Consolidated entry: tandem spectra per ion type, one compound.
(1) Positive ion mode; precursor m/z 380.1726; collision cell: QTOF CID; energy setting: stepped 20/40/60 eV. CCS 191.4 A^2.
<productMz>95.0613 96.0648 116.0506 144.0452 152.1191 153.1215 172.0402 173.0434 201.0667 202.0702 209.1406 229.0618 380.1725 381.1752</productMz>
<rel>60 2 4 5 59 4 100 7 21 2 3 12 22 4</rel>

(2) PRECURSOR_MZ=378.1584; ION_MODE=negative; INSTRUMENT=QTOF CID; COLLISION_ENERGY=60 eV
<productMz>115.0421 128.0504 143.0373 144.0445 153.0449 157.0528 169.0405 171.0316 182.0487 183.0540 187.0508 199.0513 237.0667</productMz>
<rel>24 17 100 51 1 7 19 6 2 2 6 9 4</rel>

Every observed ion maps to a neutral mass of 379.1653 from 380.1726 as [M+H]+, 379.1657 from 378.1584 as [M-H]-.
{"formula": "C20H21N5O3", "fragments": "from the [M-H]- precursor, 199.0513 C11H7N2O2-, 187.0508 C10H7N2O2-, 169.0405 C10H5N2O-, 144.0445 C9H6NO-, 128.0504 C9H6N-", "smiles": "Cn1ccnc1CN(C(=O)CNC(=O)c1cnc2ccccc2c1O)C1CC1", "name": "N-cyclopropyl-2-[(4-hydroxyquinolin-3-yl)formamido]-N-[(1-methyl-1H-imidazol-2-yl)methyl]acetamide"}
